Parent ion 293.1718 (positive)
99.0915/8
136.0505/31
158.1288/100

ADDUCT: [M+H]+
CANDIDATE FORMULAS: C13H20N6O2 (-0.9 ppm), C15H23F3O2 (-1.7 ppm), C8H21ClN10 (+2.1 ppm); 8 CHNOPSFCl formulas within 5 ppm
FORMULA: C13H20N6O2
FRAGMENTS: 158.1288 C7H16N3O+, 136.0505 C6H6N3O+, 99.0915 C5H11N2+
SMILES: CNC(=O)CN1CCN(C(=O)Nc2ccnnc2C)CC1
INSTRUMENT: Orbitrap ID-X
COLLISION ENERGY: NCE 20%
